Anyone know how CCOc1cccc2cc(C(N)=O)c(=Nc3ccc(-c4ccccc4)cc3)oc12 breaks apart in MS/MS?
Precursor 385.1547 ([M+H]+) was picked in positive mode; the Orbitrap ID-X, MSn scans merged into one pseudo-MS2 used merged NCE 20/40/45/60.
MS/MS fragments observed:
abundant (> 30 %)	340.0964; 385.1544
less abundant (5–30 %)	152.0619; 153.0696; 196.0754; 254.0961; 283.0990; 311.0937; 312.1016; 339.0886; 368.1275
low abundance (≤ 5 %)	151.0541; 178.0651; 241.0884; 256.1117; 266.0962
